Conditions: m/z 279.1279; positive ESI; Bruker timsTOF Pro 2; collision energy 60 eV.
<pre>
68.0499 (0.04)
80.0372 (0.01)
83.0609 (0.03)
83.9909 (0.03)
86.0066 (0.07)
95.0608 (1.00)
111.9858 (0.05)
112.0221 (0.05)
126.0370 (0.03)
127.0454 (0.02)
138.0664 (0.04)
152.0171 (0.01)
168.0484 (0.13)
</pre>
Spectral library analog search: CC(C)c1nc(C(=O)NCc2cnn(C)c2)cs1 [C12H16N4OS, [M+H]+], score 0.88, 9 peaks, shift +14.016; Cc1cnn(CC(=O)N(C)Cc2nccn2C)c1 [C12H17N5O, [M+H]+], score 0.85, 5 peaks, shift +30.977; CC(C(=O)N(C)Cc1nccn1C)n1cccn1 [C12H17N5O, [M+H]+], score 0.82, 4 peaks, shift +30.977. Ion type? [M+H]+. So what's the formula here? C13H18N4OS. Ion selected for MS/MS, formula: C13H19N4OS+. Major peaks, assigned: 168.0484 C8H10NOS+, 138.0664 C6H8N3O+, 111.9858 C4H2NOS+, 95.0608 C5H7N2+, 86.0066 C3H4NS+. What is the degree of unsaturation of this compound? 7. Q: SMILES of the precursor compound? Cn1nccc1CNC(=O)c1csc(C(C)(C)C)n1.
